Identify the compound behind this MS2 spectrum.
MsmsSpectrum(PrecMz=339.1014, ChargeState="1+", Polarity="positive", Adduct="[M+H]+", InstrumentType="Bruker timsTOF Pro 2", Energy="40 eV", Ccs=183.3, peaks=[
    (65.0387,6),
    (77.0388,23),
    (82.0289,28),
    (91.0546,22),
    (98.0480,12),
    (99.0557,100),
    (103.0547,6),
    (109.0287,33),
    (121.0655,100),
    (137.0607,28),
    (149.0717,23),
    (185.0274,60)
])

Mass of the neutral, [M+H]+ basis: 339.1014 - 1.0073 = 338.0941 Da
Of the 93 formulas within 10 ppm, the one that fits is C15H18N2O5S (+1.4 ppm, RDBE 8).
Breaking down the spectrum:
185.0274 C8H9O3S+, loss of C7H10N2O2
121.0655 C8H9O+, loss of C7H10N2O4S
103.0547 C8H7+, loss of C7H12N2O5S
99.0557 C4H7N2O+, loss of C11H12O4S
98.0480 C4H6N2O+, loss of C11H13O4S
91.0546 C7H7+, loss of C8H12N2O5S
82.0289 C4H4NO+, loss of C11H15NO4S
77.0388 C6H5+, loss of C9H14N2O5S; phenyl
65.0387 C5H5+, loss of C10H14N2O5S
Fragment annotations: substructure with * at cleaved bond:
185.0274 *S(=O)(=O)c1ccc(OCC)cc1
121.0655 *c1ccc(OCC)cc1
99.0557 *Nc1cc(C)no1
98.0480 *Nc1cc(C)no1
Structure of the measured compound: 2-(4-ethoxybenzenesulfonyl)-N-(3-methyl-1,2-oxazol-5-yl)propanamide, C15H18N2O5S, Cc1cc(NC(=O)C(C)S(=O)(=O)c2ccc(OCC)cc2)on1.
